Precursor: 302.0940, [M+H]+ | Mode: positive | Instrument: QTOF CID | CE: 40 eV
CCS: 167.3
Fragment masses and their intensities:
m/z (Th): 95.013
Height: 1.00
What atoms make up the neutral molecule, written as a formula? C15H12FN3O3
Determine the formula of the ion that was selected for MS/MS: C15H13FN3O3+
In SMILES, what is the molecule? c1(C(C)NC(=O)c2ccoc2)nc(-c2cccc(F)c2)no1
